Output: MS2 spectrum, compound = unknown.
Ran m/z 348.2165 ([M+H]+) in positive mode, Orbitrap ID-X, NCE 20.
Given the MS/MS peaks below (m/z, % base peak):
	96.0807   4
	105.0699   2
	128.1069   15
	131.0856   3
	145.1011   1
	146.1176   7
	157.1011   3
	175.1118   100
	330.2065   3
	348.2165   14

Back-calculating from [M+H]+, 348.2165 - 1.0073 yields a neutral mass of 347.2092 Da.
12 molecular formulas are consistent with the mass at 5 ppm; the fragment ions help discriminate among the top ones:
C20H29NO4 -1.3 ppm, 100%
C14H30N5O3P +1.7 ppm, 21%
C13H29N7O2S -3.2 ppm, 23%
Highest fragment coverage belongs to C20H29NO4, which deviates by -1.3 ppm and has RDBE 7.
Main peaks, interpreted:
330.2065 C20H28NO3+, loss of water (H2O)
175.1118 C12H15O+, loss of C8H15NO3
146.1176 C7H16NO2+, loss of C13H14O2
128.1069 C7H14NO+, loss of C13H16O3
96.0807 C6H10N+, loss of C14H20O4
Parts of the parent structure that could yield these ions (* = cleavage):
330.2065 *C1(COC)CCN(C(=O)C2(c3ccc(C)cc3)CCOCC2)CC1
175.1118 *C1(c2ccc(C)cc2)CCOCC1
146.1176 *N1CCC(O)(COC)CC1
128.1069 *N1CCC(*)(COC)CC1
With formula C20H29NO4, the structure that explains the spectrum is COCC1(O)CCN(C(=O)C2(c3ccc(C)cc3)CCOCC2)CC1.
